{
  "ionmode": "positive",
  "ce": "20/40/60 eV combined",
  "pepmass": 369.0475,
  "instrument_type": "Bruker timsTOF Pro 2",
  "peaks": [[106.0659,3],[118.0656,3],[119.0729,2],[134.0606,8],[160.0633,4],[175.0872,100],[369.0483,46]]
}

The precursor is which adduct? [M+H]+. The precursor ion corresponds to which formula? C16H15ClFN2O3S+. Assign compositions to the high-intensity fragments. 160.0633 C9H8N2O+; 134.0606 C8H8NO+. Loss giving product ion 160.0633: C7H7ClFO2S. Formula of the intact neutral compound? C16H14ClFN2O3S. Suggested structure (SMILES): CN1CCc2c(NS(=O)(=O)c3cc(F)ccc3Cl)cccc2C1=O. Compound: 2-chloro-5-fluoro-N-(2-methyl-1-oxo-1,2,3,4-tetrahydroisoquinolin-5-yl)benzene-1-sulfonamide.
